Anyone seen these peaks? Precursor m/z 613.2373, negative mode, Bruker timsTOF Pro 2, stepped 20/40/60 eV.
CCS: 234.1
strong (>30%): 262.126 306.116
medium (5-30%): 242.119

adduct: [2M-H]-
formula: C16H18FNO4
smiles: O=C(O)c1cc2c(cc1F)CCN(C(=O)C1CCOCC1)C2
